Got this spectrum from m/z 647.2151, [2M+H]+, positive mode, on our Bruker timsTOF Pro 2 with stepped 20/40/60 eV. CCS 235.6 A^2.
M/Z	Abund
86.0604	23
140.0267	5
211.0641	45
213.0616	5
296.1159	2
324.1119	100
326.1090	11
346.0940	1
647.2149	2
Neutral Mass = 323.1037
Formula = C15H18ClN3O3
Fragments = 211.0641 C10H12ClN2O+; 140.0267 C7H7ClN+; 86.0604 C4H8NO+
Groups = amide; lactam; secondary amine; benzene ring; morpholine; aryl chloride
Smiles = O=C(NC1CCN(c2ccccc2Cl)C1=O)C1COCCN1
Name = N-[1-(2-chlorophenyl)-2-oxopyrrolidin-3-yl]morpholine-3-carboxamide
